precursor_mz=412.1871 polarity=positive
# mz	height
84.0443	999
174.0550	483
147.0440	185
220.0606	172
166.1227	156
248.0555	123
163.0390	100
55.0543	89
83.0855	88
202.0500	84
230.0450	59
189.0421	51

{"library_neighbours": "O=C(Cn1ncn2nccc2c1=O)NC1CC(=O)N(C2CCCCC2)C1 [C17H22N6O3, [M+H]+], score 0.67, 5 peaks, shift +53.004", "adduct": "[M+H]+", "candidate_formulas": "C22H25N3O5 (+1.0 ppm), C23H29N3S2 (-1.1 ppm), C14H29F4N3O4S (-4.1 ppm), C16H34N3O3PS2 (+4.6 ppm); 56 CHNOPSFCl formulas within 5 ppm", "formula": "C22H25N3O5", "smiles": "C1CCCC(N2CC(NC(=O)c3ncoc3-c3ccc4c(c3)OCCO4)CC2=O)C1", "instrument": "Orbitrap ID-X", "collision_energy": "60% (normalized)"}
